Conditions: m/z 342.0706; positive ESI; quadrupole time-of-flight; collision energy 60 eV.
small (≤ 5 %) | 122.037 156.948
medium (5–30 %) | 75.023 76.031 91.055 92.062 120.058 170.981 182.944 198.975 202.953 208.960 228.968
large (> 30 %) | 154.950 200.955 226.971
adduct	[M+H]+
neutral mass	341.0627
precursor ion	C15H21BrNO3+
fragments	226.971 C9H8BrO2+, 200.955 C7H6BrO2+, 182.944 C7H4BrO+, 154.950 C6H4Br+, 91.055 C7H7+
diagnostic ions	91.055 = benzyl/tropylium
formula	C15H20BrNO3
rdbe	6
groups	alcohol, tertiary amine, benzene ring, piperidine, aryl bromide
smiles	OCC1CCN(Cc2cc3c(cc2Br)OCCO3)CC1
